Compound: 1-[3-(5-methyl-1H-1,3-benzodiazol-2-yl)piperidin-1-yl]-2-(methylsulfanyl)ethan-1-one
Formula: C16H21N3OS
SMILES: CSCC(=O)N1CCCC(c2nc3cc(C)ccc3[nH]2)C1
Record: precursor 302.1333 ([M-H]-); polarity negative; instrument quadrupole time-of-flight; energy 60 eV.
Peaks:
Low abundance: m/z 130.0534 [C8H6N2-], 131.0623 [C8H7N2-], 169.0642, 183.0908 [C12H11N2-]
Less abundant: m/z 156.0691 [C10H8N2-], 171.0933 [C11H11N2-], 212.1187 [C13H14N3-], 214.1376
Abundant: m/z 144.0695 [C9H8N2-], 145.0774 [C9H9N2-], 157.0777 [C10H9N2-]
